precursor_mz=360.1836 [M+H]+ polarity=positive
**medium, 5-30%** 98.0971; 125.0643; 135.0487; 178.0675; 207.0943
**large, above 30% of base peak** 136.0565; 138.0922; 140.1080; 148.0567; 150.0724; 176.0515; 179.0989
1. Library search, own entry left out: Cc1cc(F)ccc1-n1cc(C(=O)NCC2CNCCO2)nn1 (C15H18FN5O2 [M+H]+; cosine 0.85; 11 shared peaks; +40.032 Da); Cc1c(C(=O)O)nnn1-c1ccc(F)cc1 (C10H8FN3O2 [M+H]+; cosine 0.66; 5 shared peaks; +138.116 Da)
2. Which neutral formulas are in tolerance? C18H22FN5O2 (+1.6 ppm), C19H31Cl2NO (-5.4 ppm), C18H27F2NO2S (+9.1 ppm); 52 CHNOPSFCl formulas within 10 ppm
3. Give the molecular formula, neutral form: C18H22FN5O2
4. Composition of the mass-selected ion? C18H23FN5O2+
5. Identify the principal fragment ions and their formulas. 140.1080 C8H14NO+, 98.0971 C6H12N+
6. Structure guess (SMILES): Cc1cc(F)ccc1-n1cc(C(=O)NCC2CN(C3CC3)CCO2)nn1
7. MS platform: Bruker timsTOF Pro 2
8. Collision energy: 40 eV
9. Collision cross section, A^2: 196.6
